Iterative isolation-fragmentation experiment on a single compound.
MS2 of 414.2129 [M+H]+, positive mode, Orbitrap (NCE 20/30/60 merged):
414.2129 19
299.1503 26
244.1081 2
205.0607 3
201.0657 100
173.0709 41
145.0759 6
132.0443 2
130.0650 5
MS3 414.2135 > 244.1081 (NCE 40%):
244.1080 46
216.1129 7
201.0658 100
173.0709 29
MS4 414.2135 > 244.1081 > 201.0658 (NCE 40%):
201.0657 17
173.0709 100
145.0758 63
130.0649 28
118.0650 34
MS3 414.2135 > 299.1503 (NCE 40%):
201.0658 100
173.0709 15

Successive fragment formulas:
C21H28N5O4+ -(C8H14N2O2)-> C13H14N3O2+ -(C2H5N)-> C11H9N2O2+
C21H28N5O4+ -(C5H9NO2)-> C16H19N4O2+
1. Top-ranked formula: C21H27N5O4
2. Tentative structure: Cc1c[nH]c(=O)n1-c1ccc(C(=O)N2CCN(CC(=O)N3CCOCC3)CC2)cc1
